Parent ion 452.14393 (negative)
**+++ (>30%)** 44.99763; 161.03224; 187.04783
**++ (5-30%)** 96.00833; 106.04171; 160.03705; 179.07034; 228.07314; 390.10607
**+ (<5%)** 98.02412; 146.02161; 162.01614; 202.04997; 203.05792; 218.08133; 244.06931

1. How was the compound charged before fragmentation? [M+HCOO]-
2. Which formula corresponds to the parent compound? C20H20F3N3O3
3. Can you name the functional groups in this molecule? amide; lactam; methoxy; benzene ring; pyridine; piperazine; trifluoromethyl
4. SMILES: COc1ccc(CCC(=O)N2CCN(c3ccnc(C(F)(F)F)c3)C(=O)C2)cc1
5. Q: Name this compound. 4-[3-(4-Methoxyphenyl)propanoyl]-1-[2-(trifluoromethyl)pyridin-4-yl]piperazin-2-one
6. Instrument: Orbitrap ID-X
7. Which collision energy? NCE 60%
